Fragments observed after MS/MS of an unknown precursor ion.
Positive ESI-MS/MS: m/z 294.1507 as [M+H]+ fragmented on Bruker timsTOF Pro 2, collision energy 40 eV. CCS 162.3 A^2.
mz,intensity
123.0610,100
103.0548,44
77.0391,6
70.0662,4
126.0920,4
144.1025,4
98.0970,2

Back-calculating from [M+H]+, 294.1507 - 1.0073 yields a neutral mass of 293.1434 Da.
Taking C16H20FNO3 from the 19 candidates at 10 ppm (+2.4 ppm error, RDBE 7).
MS2 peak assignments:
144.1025 C7H14NO2+, loss of C9H7FO
126.0920 C7H12NO+, loss of C9H9FO2
123.0610 C8H8F+, loss of C8H13NO3
103.0548 C8H7+, loss of C8H14FNO3
77.0391 C6H5+, loss of C10H16FNO3; phenyl
70.0662 C4H8N+, loss of C12H13FO3
Observed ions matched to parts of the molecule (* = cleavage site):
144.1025 *N(CC(C)C(=O)O)C1CC1
123.0610 *C(C)c1ccccc1F
103.0548 *c1ccccc1C(*)C
77.0391 *c1ccccc1*
The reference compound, CC(CN(C(=O)C(C)c1ccccc1F)C1CC1)C(=O)O, has the formula C16H20FNO3.
